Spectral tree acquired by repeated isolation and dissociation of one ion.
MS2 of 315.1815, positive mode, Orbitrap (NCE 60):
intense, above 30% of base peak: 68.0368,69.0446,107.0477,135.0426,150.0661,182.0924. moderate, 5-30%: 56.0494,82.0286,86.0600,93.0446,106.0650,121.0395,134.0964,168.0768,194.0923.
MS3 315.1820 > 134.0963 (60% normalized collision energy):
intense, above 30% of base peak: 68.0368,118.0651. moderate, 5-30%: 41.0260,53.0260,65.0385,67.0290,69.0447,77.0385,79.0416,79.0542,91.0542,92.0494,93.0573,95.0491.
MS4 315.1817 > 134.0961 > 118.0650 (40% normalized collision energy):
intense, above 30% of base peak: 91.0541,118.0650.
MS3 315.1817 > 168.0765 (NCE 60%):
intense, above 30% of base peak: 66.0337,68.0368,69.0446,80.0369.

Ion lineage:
C17H23N4O2+ -(C8H11N3O2)-> C9H12N+ -(CH4)-> C8H8N+
C17H23N4O2+ -(C10H13N)-> C7H10N3O2+
So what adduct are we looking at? [M+H]+
Predicted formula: C17H22N4O2
Structural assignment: C1(C)(C)CN(c2cc(OC)nc(COC)n2)C1c1cccnc1
